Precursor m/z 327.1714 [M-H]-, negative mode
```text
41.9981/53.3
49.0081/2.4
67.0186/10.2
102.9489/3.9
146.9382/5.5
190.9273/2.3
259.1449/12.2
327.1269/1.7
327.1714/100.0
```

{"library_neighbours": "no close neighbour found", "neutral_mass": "328.1787", "candidate_formulas": "C19H24N2O3 (0.0 ppm), C10H26FN6O3P (-0.4 ppm), C14H24F4N2O2 (+3.9 ppm); 18 CHNOPSFCl formulas within 5 ppm", "formula": "C19H24N2O3", "fragments": "259.1449 C15H19N2O2-, 67.0186 C4H3O-, 41.9981 CNO-", "diagnostic_ions": "41.9981 = cyanate", "smiles": "CC(C)(C)c1ccc(C(=O)NCCCNC(=O)c2ccco2)cc1", "instrument": "Orbitrap ID-X", "collision_energy": "merged NCE 20/30/60"}
